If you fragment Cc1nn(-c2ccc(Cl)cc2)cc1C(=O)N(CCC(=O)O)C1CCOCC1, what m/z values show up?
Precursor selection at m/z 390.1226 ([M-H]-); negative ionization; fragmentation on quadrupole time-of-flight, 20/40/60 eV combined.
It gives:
mz;abundance
114.036;3
150.011;26
175.007;3
191.038;100
277.075;3
318.101;95
390.122;76
CCS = 198.4
